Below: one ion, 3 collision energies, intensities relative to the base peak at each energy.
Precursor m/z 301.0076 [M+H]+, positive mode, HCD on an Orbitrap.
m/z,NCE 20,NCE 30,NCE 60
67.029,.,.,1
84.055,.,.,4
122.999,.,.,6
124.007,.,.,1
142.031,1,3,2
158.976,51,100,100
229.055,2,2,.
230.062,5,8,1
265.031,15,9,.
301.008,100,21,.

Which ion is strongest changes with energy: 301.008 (C11H11Cl2N4S+) at the low end, 158.976 (C7H5Cl2+) at the high end.
1. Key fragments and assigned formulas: 265.031 C11H10ClN4S+; 158.976 C7H5Cl2+
2. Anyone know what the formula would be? C11H10Cl2N4S
3. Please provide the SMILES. Nc1cc(N)nc(SCc2ccc(Cl)c(Cl)c2)n1
